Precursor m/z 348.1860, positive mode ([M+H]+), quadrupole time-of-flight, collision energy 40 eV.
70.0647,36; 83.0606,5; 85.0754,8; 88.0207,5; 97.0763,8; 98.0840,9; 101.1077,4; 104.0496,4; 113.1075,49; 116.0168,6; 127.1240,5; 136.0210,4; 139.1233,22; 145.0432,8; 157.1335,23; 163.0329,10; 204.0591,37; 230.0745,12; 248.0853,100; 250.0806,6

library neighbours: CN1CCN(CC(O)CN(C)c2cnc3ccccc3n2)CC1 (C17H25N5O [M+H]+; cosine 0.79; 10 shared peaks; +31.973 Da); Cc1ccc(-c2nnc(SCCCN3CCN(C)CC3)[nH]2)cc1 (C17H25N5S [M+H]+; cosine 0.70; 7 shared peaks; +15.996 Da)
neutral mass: 347.1780
formula: C17H25N5OS
fragments: 248.0853 C12H14N3OS+; 230.0745 C12H12N3S+; 204.0591 C10H10N3S+; 163.0329 C8H7N2S+; 157.1335 C8H17N2O+; 139.1233 C8H15N2+; 113.1075 C6H13N2+; 70.0647 C4H8N+
smiles: n1c(-c2ccccc2)nsc1N(C)CC(O)CN1CCN(C)CC1
